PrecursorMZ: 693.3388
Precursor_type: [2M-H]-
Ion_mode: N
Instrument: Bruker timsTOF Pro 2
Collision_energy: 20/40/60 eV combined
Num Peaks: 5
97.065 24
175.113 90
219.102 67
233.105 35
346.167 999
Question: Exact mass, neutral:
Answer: 347.1733
Question: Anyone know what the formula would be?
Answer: C19H25NO5
Question: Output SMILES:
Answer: C(=O)(O)CC1CN(C(=O)C(OC2CCCC2)c2ccccc2)CCO1
